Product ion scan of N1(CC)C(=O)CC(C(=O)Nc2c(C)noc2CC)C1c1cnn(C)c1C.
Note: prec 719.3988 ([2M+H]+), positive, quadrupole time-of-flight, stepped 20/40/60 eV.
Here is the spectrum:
- 135.0923 | 4
- 163.0868 | 3
- 167.0824 | 5
- 190.0982 | 7
- 206.1294 | 21
- 208.1453 | 7
- 223.1082 | 7
- 234.1246 | 87
- 246.1242 | 3
- 264.1350 | 18
- 315.1460 | 12
- 360.2040 | 100
